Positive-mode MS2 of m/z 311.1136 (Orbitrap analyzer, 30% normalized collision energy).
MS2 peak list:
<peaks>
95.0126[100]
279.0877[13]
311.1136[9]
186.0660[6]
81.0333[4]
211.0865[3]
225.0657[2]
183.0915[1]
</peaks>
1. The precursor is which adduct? [M+H]+
2. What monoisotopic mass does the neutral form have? 310.1066
3. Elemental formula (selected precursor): C16H15N4O3+
4. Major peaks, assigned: 279.0877 C15H11N4O2+
5. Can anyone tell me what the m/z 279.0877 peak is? C15H11N4O2+
6. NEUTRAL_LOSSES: CH4O (methanol) to 279.0877
7. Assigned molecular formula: C16H14N4O3
8. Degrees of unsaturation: 12
9. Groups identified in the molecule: methoxy; benzene ring; furan; imidazole
10. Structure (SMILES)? COCc1nc2ccccc2n1Cc1noc(-c2ccco2)n1
